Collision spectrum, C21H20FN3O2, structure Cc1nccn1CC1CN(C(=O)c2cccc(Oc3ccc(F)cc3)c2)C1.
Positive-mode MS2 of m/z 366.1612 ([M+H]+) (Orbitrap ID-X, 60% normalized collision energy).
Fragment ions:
**mid-size peaks** 123.0913 [C7H11N2+]	205.0658	83.0600 [C4H7N2+]	133.0445	82.0648 [C5H8N+]	95.0600 [C5H7N2+]
**big peaks** 159.0601 [C11H8F+]	215.0506 [C13H8FO2+]
